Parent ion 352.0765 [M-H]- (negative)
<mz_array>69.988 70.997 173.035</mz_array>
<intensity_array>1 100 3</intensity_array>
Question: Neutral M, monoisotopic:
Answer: 353.0834
Question: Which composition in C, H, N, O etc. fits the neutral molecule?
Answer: C18H15N3O3S
Question: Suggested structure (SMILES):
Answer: Cc1ccc(-c2nc(C)c(C(=O)Nc3ccc4oc(C)nc4c3)s2)o1
Question: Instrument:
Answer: Bruker timsTOF Pro 2
Question: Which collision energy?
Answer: 60 eV
Question: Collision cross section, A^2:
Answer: 193.4
